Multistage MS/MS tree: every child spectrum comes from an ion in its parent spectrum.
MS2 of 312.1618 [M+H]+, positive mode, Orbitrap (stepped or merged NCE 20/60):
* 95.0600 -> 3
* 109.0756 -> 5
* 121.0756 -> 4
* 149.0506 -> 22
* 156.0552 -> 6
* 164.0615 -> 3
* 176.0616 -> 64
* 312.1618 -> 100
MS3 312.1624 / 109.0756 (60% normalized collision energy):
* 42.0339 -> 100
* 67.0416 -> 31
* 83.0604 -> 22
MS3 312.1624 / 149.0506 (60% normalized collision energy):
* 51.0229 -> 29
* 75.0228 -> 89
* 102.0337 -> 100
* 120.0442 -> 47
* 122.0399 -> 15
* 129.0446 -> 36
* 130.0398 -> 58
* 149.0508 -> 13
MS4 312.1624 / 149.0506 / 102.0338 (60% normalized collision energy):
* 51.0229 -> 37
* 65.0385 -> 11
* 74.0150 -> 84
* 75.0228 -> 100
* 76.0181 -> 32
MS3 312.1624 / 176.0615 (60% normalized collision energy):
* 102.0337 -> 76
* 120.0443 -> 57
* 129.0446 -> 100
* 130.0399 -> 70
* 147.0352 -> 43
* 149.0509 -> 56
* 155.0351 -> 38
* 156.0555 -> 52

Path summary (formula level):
C17H19FN5+, minus C11H10FN3 gives C6H9N2+
C17H19FN5+, minus C9H13N3 gives C8H6FN2+, minus CH2FN gives C7H4N+
C17H19FN5+, minus C8H12N2 gives C9H7FN3+
formula	C17H18FN5
smiles	Cc1[nH]ncc1C1CCN(c2ncnc3c(F)cccc23)CC1
